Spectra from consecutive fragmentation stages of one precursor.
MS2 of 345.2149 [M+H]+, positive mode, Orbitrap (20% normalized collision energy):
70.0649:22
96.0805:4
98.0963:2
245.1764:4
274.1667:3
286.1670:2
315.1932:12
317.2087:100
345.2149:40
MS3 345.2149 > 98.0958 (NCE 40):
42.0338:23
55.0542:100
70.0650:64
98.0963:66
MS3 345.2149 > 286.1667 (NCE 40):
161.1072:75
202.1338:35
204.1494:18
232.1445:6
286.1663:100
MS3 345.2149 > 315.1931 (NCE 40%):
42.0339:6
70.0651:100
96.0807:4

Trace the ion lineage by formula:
C16H25N8O+ -(C10H13N7O)-> C6H12N+
C16H25N8O+ -(H2N2)-> C16H23N6O+
FORMULA	C16H24N8O
SMILES	Cc1nc(C2CCN(C)CC2)c2n1CCN(C(=O)Cn1cnnn1)C2
